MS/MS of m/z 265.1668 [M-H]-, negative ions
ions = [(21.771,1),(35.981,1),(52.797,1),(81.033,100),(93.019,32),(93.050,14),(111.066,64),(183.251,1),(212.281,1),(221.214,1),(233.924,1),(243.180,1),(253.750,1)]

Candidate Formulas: C13H22N4O2 (-0.7 ppm), C8H23ClN8 (+2.5 ppm), C12H27ClN2O2 (-7.6 ppm); 9 CHNOPSFCl formulas within 10 ppm
Formula: C13H22N4O2
Smiles: CC(C)C1OCCCC1C(=O)N(C)Cc1nnc[nH]1
Instrument: Bruker timsTOF Pro 2
Collision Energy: 60 eV
Ccs: 165.3
